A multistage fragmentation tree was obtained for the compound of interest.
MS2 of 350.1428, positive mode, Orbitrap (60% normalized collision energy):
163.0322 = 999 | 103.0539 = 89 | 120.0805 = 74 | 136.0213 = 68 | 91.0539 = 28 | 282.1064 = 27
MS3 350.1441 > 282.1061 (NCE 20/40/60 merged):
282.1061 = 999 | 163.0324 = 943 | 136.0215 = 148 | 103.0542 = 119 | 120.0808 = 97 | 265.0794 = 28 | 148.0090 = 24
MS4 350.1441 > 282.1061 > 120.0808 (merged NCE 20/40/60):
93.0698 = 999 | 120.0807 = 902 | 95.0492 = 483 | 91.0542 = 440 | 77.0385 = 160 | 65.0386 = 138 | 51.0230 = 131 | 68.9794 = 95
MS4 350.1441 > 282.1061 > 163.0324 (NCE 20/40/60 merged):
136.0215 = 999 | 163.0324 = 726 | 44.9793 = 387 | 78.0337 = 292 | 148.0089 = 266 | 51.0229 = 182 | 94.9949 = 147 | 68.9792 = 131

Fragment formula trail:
C19H20N5S+ -(C3H4N2)-> C16H16N3S+ -(C8H6N2S)-> C8H10N+
C19H20N5S+ -(C3H4N2)-> C16H16N3S+ -(C8H9N)-> C8H7N2S+
ADDUCT	[M+H]+
FORMULA	C19H19N5S
SMILES	Cc1nc(NCc2ccccc2Cn2ccnc2)c2c(C)csc2n1
